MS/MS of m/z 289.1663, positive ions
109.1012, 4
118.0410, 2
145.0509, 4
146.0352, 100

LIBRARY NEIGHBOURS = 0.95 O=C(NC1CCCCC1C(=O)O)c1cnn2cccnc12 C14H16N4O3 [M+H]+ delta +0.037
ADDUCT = [M+H]+
CANDIDATE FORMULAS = C15H20N4O2 (+1.4 ppm), C12H21FN4O3 (-2.6 ppm), C12H24ClF3N2 (+3.5 ppm), C10H21ClN8 (+4.3 ppm), C9H22F2N4O4 (-6.6 ppm); 15 CHNOPSFCl formulas within 10 ppm
FORMULA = C15H20N4O2
PRECURSOR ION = C15H21N4O2+
SMILES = CC1(C)CC(NC(=O)c2cnn3ncccc23)C(C)(C)O1
INSTRUMENT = Bruker timsTOF Pro 2
COLLISION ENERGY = 40 eV
CCS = 169.2
